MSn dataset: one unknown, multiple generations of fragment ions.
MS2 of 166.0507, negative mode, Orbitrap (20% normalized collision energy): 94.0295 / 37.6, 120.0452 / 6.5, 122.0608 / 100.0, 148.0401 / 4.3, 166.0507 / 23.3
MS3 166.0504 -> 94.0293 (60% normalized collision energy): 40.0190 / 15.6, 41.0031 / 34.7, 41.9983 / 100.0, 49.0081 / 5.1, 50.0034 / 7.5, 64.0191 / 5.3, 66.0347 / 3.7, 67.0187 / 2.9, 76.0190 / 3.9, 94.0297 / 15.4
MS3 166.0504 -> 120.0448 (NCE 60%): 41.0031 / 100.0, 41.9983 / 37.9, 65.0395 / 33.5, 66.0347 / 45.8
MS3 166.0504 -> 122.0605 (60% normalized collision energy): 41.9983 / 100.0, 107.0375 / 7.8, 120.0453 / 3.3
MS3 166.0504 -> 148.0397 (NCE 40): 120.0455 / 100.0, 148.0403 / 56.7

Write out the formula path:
C8H8NO3- -(C3H4O2)-> C5H4NO-
C8H8NO3- -(CH2O2)-> C7H6NO-
C8H8NO3- -(CO2)-> C7H8NO-
C8H8NO3- -(H2O)-> C8H6NO2-
Adduct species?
[M-H]-
Which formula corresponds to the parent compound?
C8H9NO3
Structure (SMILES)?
O=C(O)CCc1ccc(=O)[nH]c1
